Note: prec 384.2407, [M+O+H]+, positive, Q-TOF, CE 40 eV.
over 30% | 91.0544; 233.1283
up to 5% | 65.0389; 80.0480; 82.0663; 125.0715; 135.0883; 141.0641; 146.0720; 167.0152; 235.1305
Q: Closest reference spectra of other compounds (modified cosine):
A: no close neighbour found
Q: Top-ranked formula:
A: C21H29N5O
Q: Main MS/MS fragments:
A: 91.0544 C7H7+; 82.0663 C5H8N+
Q: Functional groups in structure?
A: tertiary amine, urea, benzene ring, pyrrolidine, pyrazole
Q: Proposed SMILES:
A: Cn1cc(C2CCN(C(=O)NCC3CCN(Cc4ccccc4)C3)C2)cn1
